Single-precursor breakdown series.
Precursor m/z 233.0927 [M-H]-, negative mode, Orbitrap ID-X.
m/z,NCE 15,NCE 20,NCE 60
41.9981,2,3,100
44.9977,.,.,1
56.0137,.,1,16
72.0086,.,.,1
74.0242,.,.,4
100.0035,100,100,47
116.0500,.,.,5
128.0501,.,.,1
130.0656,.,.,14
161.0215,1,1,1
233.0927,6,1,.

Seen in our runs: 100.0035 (C3H2NO3-) tops the low-energy scan, 41.9981 (CNO-) tops the high-energy scan.
Question: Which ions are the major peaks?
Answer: 130.0656 C9H8N-; 100.0035 C3H2NO3-; 56.0137 C2H2NO-; 41.9981 CNO-
Question: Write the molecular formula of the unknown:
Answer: C12H14N2O3
Question: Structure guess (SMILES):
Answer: OC(=O)CNC(=O)N1CCc2ccccc2C1
